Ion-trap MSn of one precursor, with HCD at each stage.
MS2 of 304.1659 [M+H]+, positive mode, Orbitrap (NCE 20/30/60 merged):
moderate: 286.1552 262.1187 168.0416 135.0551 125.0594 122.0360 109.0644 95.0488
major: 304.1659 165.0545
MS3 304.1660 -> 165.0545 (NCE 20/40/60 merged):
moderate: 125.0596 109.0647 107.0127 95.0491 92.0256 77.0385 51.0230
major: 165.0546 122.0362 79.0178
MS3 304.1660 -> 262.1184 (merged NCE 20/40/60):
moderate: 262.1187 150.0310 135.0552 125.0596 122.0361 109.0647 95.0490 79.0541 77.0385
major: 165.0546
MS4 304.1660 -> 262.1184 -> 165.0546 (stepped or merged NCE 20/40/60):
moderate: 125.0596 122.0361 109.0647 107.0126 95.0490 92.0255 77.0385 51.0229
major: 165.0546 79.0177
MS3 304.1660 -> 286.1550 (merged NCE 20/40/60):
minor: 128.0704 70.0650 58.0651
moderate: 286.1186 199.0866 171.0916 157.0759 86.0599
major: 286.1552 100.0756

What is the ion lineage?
C16H22N3O3+ -(C7H13N3)-> C9H9O3+
C16H22N3O3+ -(C3H6)-> C13H16N3O3+ -(C4H7N3)-> C9H9O3+
C16H22N3O3+ -(H2O)-> C16H20N3O2+
Formula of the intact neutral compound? C16H21N3O3
Putative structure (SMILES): COc1ccc(OC)c(C(=O)Nc2cc(C)nn2C(C)C)c1
